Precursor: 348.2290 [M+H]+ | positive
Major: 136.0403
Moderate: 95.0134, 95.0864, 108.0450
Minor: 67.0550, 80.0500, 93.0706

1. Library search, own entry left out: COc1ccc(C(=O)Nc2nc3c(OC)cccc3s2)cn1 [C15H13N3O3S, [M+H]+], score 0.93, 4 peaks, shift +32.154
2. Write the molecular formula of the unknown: C19H29N3O3
3. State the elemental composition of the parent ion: C19H30N3O3+
4. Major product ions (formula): 136.0403 C7H6NO2+, 108.0450 C6H6NO+, 95.0864 C7H11+, 80.0500 C5H6N+, 67.0550 C5H7+
5. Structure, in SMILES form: Cn1cc(C(=O)NC2CCN(CC3(O)CCCCC3)CC2)ccc1=O
6. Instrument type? Bruker timsTOF Pro 2
7. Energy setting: 60 eV
8. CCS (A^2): 189.4
